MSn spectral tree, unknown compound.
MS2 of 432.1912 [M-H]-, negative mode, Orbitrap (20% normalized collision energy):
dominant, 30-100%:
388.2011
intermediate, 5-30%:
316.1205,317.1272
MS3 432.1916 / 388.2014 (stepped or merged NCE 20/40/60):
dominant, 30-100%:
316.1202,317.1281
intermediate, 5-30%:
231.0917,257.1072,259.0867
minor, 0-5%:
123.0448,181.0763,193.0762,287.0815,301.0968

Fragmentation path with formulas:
C25H26N3O4-, minus CO2 gives C24H26N3O2-
Q: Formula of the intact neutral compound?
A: C25H27N3O4
Q: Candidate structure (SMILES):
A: CCC1(O)C(=O)OCc2c1cc1n(c2=O)Cc2c-1nc1ccccc1c2CCNC(C)C
Q: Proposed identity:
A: Belotecan
